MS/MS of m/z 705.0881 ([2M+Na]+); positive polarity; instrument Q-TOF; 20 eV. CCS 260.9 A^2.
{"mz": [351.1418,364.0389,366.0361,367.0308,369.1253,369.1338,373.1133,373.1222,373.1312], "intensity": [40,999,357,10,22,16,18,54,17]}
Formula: C15H16ClNO4S
